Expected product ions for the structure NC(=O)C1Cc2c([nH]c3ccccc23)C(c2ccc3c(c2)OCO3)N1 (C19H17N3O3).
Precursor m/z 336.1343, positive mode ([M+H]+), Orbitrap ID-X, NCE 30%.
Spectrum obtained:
73.0395 10.3 = C2H5N2O+,
130.0651 5.8 = C9H8N+,
135.0441 5.5 = C8H7O2+,
144.0808 5.0 = C10H10N+,
150.0549 15.0 = C8H8NO2+,
164.0706 4.4 = C9H10NO2+,
187.0867 8.4 = C11H11N2O+,
206.0966 3.5 = C15H12N+,
234.0916 3.5 = C16H12NO+,
250.0863 7.5 = C16H12NO2+,
264.1020 100.0 = C17H14NO2+,
274.0866 5.1 = C18H12NO2+,
290.0816 4.0 = C18H12NO3+,
291.1132 4.9 = C18H15N2O2+,
302.0814 3.7 = C19H12NO3+,
319.1079 4.3 = C19H15N2O3+
